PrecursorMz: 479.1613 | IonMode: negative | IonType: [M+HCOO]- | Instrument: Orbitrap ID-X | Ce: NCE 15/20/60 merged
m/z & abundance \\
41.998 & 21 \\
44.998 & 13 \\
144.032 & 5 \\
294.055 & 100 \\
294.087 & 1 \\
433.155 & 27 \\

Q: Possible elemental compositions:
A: C12H28ClFN8O4S (+1.0 ppm), C17H33ClFO7P (-1.3 ppm), C19H34Cl2F2O2S (+1.5 ppm), C20H26N4O5S (+1.6 ppm), C18H23FN8O2S (-4.1 ppm); 100 CHNOPSFCl formulas within 5 ppm
Q: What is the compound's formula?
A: C20H26N4O5S
Q: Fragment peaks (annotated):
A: 433.155 C20H25N4O5S-; 294.055 C12H12N3O4S-; 41.998 CNO-
Q: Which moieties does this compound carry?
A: amide; sulfonamide; benzene ring; morpholine
Q: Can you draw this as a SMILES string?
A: c1cc(S(=O)(=O)N2CCOCC2)ccc1-c1nnc(C(=O)NC2CCC(C)CC2)o1
Q: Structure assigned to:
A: N-(4-METHYLCYCLOHEXYL)-5-[4-(MORPHOLINE-4-SULFONYL)PHENYL]-1,3,4-OXADIAZOLE-2-CARBOXAMIDE
